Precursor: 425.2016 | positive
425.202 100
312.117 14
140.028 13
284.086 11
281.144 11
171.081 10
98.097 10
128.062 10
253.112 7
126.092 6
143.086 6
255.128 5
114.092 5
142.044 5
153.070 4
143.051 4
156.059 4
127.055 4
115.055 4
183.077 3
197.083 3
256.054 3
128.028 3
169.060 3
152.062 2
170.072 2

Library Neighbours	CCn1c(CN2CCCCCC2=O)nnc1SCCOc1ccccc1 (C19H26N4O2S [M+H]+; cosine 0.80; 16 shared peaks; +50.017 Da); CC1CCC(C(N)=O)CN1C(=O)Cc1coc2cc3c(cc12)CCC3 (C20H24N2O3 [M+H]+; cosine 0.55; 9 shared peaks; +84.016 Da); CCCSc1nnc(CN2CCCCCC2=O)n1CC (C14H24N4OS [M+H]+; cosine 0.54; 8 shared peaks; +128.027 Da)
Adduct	[M+H]+
Formula	C23H28N4O2S
Rdbe	12
Groups	lactam, thioether, benzene ring
Smiles	CCn1c(CN2CCCCCC2=O)nnc1SCCOc1ccc2ccccc2c1
Instrument	Bruker timsTOF Pro 2
Collision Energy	20/40/60 eV combined
Ccs	207.8
